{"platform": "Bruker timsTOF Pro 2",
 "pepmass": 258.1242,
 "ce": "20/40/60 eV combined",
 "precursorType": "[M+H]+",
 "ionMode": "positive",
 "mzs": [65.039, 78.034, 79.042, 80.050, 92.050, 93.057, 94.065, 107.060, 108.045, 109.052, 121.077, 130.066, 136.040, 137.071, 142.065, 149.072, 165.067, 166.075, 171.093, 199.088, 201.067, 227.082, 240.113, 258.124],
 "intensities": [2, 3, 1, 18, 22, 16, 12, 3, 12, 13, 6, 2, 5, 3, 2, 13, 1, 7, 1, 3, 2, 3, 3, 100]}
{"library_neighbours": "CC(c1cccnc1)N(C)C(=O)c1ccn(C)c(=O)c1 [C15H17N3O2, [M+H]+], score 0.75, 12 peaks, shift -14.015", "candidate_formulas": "C8H21Cl2N5 (-1.9 ppm), C14H15N3O2 (+1.9 ppm), C13H20ClNO2 (-5.2 ppm), C9H15F4N3O (+7.0 ppm); 17 CHNOPSFCl formulas within 10 ppm", "formula": "C14H15N3O2", "fragments": "93.057 C6H7N+, 92.050 C6H6N+, 80.050 C5H6N+", "groups": "amide; pyridine", "smiles": "CN(Cc1cccnc1)C(=O)c1ccn(C)c(=O)c1"}
